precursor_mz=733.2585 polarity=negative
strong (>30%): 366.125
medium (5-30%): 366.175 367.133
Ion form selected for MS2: [2M-H]-
Molecular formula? C20H18FN3O3
Which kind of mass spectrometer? Bruker timsTOF Pro 2
Energy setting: 40 eV
CCS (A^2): 276.9
